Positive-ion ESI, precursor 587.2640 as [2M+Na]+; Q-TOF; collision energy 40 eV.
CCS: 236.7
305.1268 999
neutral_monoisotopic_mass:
282.1368
Elemental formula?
C17H18N2O2
Major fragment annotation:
305.1268 C17H18N2NaO2+
